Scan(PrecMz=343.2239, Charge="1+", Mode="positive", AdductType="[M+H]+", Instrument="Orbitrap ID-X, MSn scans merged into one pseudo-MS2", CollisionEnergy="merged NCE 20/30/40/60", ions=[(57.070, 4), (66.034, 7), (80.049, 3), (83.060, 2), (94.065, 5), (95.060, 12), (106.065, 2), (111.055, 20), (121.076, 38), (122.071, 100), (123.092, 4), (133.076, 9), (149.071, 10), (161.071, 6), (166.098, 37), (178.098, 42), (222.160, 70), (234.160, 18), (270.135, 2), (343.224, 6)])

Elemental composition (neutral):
C18H26N6O
Proposed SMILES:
Cc1cnc(NCC2CC(=O)N(C(C)(C)C)C2c2cnn(C)c2)nc1
